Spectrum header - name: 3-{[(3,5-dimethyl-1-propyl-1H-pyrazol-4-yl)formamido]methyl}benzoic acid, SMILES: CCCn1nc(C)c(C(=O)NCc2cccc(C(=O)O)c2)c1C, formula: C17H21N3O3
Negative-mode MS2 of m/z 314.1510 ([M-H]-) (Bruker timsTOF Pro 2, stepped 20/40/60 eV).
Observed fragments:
|m/z|INTENSITY|
|:---|:---|
|94.0538|0.024|
|95.0620|0.172|
|104.0505|0.148|
|132.0456|0.058|
|137.1090|0.250|
|180.1140|0.040|
|228.1139|0.135|
|270.1600|0.739|
|314.1510|1.000|
CCS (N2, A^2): 189.0
